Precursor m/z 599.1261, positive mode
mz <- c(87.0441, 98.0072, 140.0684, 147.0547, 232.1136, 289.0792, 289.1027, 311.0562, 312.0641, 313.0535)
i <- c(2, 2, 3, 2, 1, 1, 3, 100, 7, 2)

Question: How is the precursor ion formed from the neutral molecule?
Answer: [2M+Na]+
Question: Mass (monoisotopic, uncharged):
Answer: 288.0681
Question: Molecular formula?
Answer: C13H12N4O2S
Question: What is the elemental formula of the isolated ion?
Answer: C26H24N8NaO4S2+
Question: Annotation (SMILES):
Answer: COc1ccc(-c2nnc(NCc3cscn3)o2)cc1
Question: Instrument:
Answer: Bruker timsTOF Pro 2
Question: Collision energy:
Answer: 20/40/60 eV combined
Question: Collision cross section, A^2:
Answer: 243.5
